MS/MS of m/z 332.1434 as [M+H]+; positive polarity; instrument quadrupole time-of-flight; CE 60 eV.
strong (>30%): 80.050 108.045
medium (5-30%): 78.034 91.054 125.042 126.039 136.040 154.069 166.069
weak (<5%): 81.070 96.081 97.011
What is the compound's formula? C17H21N3O2S
Deduced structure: C1CCC(CN(C)C(=O)Cn2ccccc2=O)c2nc(C)sc21
